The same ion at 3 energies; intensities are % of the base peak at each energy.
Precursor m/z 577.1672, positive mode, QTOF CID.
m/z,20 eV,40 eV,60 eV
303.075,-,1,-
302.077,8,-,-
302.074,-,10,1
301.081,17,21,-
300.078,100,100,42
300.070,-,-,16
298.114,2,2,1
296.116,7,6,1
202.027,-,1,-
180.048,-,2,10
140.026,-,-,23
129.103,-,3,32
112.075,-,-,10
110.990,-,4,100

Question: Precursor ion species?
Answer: [2M+Na]+
Question: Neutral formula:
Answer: C13H15N3O2S
Question: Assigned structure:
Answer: CCc1nc(C2CCCN2C(=O)c2ccsc2)no1
